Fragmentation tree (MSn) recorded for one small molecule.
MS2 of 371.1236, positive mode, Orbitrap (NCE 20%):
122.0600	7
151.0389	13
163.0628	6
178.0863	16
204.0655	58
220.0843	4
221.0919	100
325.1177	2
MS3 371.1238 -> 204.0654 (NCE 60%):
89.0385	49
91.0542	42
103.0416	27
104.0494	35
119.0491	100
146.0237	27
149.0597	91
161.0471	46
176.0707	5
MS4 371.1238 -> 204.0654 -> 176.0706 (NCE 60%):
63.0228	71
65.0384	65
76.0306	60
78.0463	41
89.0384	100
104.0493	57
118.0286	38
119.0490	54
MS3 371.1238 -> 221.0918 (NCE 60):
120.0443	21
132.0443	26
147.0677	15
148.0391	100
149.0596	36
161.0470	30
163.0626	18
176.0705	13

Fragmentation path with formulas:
C19H19N2O6+ -(C8H9NO3)-> C11H10NO3+ -(CO)-> C10H10NO2+
C19H19N2O6+ -(C8H6O3)-> C11H13N2O3+
ADDUCT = [M+H]+
FORMULA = C19H18N2O6
CLASS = Organic acids and derivatives / Carboxylic acids and derivatives
SMILES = COc1ccc(OC)c2[nH]c(C(=O)NC(C(=O)O)c3ccc(O)cc3)cc12
NAME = (2R)-(((4,7-dimethoxy-1H-indol-2-yl)carbonyl)amino)(4-hydroxyphenyl)ethanoic acid
